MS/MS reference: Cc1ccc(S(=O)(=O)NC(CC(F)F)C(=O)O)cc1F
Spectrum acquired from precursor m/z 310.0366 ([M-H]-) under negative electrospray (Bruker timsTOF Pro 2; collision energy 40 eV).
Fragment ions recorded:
89.0396: 0.11, 109.0462: 1.00, 124.0569: 0.04, 125.0409: 0.05, 173.0087: 0.46, 188.0191: 0.09
